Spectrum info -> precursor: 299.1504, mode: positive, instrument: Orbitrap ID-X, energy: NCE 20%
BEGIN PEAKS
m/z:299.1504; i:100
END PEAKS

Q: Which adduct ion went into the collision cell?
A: [M+H]+
Q: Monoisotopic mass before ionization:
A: 298.1430
Q: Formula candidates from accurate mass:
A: C16H18N4O2 (+0.5 ppm), C12H23FO7 (+1.1 ppm), C13H22ClF3N2 (+2.6 ppm), C11H18F4N4O (+4.9 ppm), C15H22O6 (+5.0 ppm); 14 CHNOPSFCl formulas within 5 ppm
Q: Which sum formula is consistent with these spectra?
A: C16H18N4O2
